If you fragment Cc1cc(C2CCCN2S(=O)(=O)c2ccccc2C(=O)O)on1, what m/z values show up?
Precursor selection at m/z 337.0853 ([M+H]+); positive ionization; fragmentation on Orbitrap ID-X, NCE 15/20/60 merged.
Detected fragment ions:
53.0384 212
65.0383 205
67.0539 200
70.0649 230
81.0332 165
82.0284 167
95.0488 108
121.0280 218
136.0756 999
153.1021 259
184.9903 165
319.0746 977
